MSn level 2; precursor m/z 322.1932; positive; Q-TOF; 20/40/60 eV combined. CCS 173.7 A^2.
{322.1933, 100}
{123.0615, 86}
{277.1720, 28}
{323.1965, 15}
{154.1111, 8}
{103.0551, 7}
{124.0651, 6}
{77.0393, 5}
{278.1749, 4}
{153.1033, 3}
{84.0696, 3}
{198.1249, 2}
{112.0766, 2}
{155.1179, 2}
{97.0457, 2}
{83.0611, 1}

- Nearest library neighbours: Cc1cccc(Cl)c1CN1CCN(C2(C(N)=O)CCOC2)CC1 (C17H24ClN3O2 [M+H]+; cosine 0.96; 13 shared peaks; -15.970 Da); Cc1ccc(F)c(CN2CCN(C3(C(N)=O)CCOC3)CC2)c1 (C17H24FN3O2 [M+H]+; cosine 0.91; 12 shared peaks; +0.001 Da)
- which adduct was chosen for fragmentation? [M+H]+
- Neutral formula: C17H24FN3O2
- Assign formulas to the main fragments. 277.1720 C16H22FN2O+; 154.1111 C8H14N2O+; 123.0615 C8H8F+
- Which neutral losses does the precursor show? CH3NO (formamide (or NH3 + CO)) to 277.1720
- Substance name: 3-{4-[(4-fluoro-3-methylphenyl)methyl]piperazin-1-yl}oxolane-3-carboxamide
- Molecular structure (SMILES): Cc1cc(CN2CCN(C3(C(N)=O)CCOC3)CC2)ccc1F
